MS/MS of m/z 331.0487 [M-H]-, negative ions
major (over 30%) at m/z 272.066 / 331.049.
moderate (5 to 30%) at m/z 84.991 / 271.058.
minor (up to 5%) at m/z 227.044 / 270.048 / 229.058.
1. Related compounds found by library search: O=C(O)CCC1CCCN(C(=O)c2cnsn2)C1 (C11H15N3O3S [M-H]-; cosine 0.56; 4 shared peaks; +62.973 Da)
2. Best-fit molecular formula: C12H11F3N4O2S
3. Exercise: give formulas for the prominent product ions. 84.991 CF3O-
4. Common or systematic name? 1-methyl-3-(1,3,4-thiadiazol-2-yl)-1-{[4-(trifluoromethoxy)phenyl]methyl}urea
5. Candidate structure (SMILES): CN(Cc1ccc(OC(F)(F)F)cc1)C(=O)Nc1nncs1
6. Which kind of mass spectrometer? Bruker timsTOF Pro 2
7. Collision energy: 20/40/60 eV combined
8. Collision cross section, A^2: 173.7
